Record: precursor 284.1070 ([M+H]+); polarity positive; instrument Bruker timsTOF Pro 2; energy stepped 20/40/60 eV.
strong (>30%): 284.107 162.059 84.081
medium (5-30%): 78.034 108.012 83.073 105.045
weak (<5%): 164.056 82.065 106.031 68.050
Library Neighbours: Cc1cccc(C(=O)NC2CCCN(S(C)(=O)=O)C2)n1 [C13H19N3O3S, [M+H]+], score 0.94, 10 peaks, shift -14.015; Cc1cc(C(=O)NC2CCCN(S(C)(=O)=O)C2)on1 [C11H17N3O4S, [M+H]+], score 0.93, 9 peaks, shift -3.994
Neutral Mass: 283.0991
Candidate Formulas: C12H15ClFN5 (-1.0 ppm), C9H18FN3O4S (-1.7 ppm), C12H17N3O3S (+2.3 ppm), C7H12F3N7O2 (-2.6 ppm), C10H14FN7S (-6.4 ppm); 29 CHNOPSFCl formulas within 10 ppm
Formula: C12H17N3O3S
Diagnostic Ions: 84.081 = tetrahydropyridinium (piperidine type)
Smiles: CS(=O)(=O)N1CCCC(NC(=O)c2ccccn2)C1
